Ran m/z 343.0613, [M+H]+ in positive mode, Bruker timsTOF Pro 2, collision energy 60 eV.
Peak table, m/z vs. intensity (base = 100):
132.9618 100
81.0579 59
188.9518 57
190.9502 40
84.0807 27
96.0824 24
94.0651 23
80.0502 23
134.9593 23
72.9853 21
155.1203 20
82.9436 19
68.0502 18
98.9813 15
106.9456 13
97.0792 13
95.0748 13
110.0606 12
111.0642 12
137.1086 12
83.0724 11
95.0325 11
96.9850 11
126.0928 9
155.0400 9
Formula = C15H16Cl2N2O3
Smiles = Cc1noc(C)c1C(C)CNC(=O)c1c(O)cc(Cl)cc1Cl
